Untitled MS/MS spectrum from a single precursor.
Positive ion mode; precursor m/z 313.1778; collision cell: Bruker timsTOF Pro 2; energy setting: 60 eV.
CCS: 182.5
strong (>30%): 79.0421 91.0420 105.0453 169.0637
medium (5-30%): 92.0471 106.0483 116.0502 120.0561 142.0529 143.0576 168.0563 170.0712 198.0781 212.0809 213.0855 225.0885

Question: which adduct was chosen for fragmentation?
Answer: [M+H]+
Question: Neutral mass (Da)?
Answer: 312.1699
Question: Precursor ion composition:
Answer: C16H21N6O+
Question: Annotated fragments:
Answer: 225.0885 C11H9N6+; 198.0781 C10H8N5+; 79.0421 C5H5N+
Question: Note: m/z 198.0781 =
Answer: C10H8N5+
Question: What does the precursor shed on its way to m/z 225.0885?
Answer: C5H12O
Question: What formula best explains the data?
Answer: C16H20N6O
Question: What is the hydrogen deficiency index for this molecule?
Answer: 10
Question: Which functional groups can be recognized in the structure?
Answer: alcohol, pyridine
Question: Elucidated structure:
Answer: CC(C)CC(O)CNc1ccc2nnc(-c3ccncc3)n2n1
